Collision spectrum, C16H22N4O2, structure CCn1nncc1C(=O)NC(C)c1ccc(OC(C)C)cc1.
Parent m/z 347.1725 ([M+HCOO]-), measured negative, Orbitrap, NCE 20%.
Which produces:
intense, over 30%: 301.1667 [C16H21N4O2-]
moderate, 5 to 30%: 44.9977 / 61.9877 / 68.0500 / 96.0561 [C4H6N3-]
